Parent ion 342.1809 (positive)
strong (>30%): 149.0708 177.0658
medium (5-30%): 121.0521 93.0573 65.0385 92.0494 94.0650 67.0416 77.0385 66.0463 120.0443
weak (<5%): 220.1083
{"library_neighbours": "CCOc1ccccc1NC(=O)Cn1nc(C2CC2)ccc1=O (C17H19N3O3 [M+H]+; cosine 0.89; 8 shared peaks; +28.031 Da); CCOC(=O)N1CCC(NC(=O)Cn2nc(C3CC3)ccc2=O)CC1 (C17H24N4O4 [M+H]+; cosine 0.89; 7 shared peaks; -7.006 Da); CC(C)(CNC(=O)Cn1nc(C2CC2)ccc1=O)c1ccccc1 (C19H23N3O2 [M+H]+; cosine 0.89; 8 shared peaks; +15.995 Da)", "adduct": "[M+H]+", "neutral_mass": "341.1739", "formula": "C19H23N3O3", "diagnostic_ions": "77.0385 = phenyl", "smiles": "Cc1cc(C)cc(OCCNC(=O)Cn2nc(C3CC3)ccc2=O)c1", "instrument": "Orbitrap ID-X, MSn scans merged into one pseudo-MS2", "collision_energy": "NCE 15/20/40/60 merged"}
